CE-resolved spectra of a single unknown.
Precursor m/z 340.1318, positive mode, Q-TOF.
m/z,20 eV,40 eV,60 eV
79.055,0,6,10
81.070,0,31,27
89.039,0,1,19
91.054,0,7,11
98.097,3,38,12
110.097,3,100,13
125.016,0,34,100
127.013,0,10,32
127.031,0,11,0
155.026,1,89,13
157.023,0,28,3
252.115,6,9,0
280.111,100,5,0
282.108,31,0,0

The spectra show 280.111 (C15H19ClNO2+) as the strongest signal at low energy, with 125.016 (C7H6Cl+) taking its place at high energy.
adduct: [M+H]+
fragments: 280.111 C15H19ClNO2+, 155.026 C8H8ClO+, 127.031 C7H8Cl+, 125.016 C7H6Cl+, 110.097 C7H12N+, 98.097 C6H12N+, 91.054 C7H7+, 89.039 C7H5+
formula: C17H22ClNO4
smiles: O(C)C(=O)C1(NC(=O)COc2ccc(Cl)cc2C)CCCCC1
